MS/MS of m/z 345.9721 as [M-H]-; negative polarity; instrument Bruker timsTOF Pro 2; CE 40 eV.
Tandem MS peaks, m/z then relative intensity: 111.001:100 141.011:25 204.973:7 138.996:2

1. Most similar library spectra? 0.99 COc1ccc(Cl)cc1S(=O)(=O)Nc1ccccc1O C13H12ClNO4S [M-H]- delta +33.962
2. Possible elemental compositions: C13H11Cl2NO4S (+2.3 ppm), C14H4Cl2FN5O (+4.9 ppm), C7H11ClF4NO4PS (+6.5 ppm), C11H10Cl2F3NO2S (+9.3 ppm); 101 CHNOPSFCl formulas within 10 ppm
3. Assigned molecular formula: C13H11Cl2NO4S
4. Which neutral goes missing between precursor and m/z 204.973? C6H4ClNO
5. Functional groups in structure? phenol; methoxy; aniline nitrogen; sulfonamide; benzene ring; aryl chloride
6. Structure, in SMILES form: COc1ccc(Cl)cc1S(=O)(=O)Nc1cc(Cl)ccc1O
